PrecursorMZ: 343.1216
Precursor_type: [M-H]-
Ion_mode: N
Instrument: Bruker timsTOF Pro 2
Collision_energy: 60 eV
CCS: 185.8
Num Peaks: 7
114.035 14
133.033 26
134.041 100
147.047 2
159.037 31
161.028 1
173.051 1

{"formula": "C17H17FN4O3", "smiles": "Cc1noc(C2CN(C(=O)c3cc4cc(F)ccc4[nH]3)CC(C)O2)n1"}
